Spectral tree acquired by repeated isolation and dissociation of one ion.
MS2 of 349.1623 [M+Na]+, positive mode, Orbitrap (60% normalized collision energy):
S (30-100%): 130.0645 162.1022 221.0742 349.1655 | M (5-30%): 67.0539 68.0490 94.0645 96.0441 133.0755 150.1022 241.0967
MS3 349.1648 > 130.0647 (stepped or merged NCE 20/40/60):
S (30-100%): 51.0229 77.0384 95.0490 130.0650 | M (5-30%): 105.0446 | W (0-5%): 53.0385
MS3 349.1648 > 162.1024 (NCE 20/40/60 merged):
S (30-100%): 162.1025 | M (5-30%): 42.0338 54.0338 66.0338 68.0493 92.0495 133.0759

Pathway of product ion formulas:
C18H22N4NaO2+ -(C9H10NNaO2)-> C9H12N3+
{"formula": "C18H22N4O2", "smiles": "O=C(CC1CCCC1)N1CCC(c2nc(-c3ccncc3)no2)C1", "name": "2-CYCLOPENTYL-1-{3-[3-(PYRIDIN-4-YL)-1,2,4-OXADIAZOL-5-YL]PYRROLIDIN-1-YL}ETHAN-1-ONE"}
